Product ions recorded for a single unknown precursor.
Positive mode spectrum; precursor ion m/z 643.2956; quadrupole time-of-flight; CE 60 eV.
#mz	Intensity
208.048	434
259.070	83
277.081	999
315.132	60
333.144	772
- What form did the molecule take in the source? [2M+Na]+
- Assigned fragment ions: 333.144 C16H18N6NaO+, 277.081 C12H10N6NaO+, 259.070 C12H8N6Na+, 208.048 C10H7N3NaO+
- Suggest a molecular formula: C16H18N6O
- What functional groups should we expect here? amide; benzene ring; pyrazole
- Tentative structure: CC(C)(C)n1cnc(C(=O)Nc2ccccc2-c2cc[nH]n2)n1
